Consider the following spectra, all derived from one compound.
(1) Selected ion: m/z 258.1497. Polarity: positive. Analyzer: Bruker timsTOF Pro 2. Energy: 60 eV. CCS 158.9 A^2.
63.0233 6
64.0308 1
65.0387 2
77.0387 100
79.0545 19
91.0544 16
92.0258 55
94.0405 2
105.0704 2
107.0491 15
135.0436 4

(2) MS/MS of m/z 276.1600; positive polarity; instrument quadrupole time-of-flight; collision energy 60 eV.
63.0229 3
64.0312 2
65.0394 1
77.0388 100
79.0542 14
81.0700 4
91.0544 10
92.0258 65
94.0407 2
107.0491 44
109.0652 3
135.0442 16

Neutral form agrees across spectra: 275.1530 from 258.1497 as [M+H-H2O]+; 275.1527 from 276.1600 as [M+H]+.
{"formula": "C16H21NO3", "fragments": "from the [M+H-H2O]+ precursor, 107.0491 C7H7O+; 92.0258 C6H4O+; 91.0544 C7H7+; 79.0545 C6H7+; 77.0387 C6H5+", "smiles": "c1ccc(OC)cc1C(=O)NCC1CC12CCOCC2", "name": "3-methoxy-N-({6-oxaspiro[2.5]octan-1-yl}methyl)benzamide"}
